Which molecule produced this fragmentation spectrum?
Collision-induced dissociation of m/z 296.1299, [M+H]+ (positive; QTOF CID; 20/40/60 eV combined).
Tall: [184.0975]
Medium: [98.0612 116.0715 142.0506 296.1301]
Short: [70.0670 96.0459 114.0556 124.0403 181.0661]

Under [M+H]+, neutral M equals 296.1299 - 1.0073 = 295.1226 Da.
Of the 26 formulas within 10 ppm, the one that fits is C15H18FNO4 (+2.2 ppm, RDBE 7).
Observed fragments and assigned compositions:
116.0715 C5H10NO2+, loss of C10H9FO2
98.0612 C5H8NO+, loss of C10H11FO3
Fragments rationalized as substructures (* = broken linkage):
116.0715 *N1CCC(C(=O)O)C1
Solution: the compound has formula C15H18FNO4 and SMILES C1CN(C(=O)CCCOc2cccc(F)c2)CC1C(=O)O.
